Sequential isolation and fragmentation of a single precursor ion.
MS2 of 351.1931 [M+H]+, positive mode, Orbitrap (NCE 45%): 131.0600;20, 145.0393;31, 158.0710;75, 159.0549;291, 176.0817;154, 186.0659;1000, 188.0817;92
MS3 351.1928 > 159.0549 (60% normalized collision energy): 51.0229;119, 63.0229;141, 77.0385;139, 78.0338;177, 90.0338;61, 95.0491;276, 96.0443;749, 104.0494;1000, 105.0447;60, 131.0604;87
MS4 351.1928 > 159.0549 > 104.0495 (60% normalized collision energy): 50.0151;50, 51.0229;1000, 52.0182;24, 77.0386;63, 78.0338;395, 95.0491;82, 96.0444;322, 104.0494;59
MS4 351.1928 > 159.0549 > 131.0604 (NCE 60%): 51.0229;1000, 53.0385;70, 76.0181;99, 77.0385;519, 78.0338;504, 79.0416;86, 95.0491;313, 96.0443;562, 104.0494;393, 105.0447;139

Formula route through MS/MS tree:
C19H23N6O+ -(C10H16N4)-> C9H7N2O+ -(C2HNO)-> C7H6N+
C19H23N6O+ -(C10H16N4)-> C9H7N2O+ -(CO)-> C8H7N2+
1. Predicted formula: C19H22N6O
2. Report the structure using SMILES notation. Cn1cc(-c2ncccc2C(=O)N2CCC(c3ccnn3C)CC2)cn1
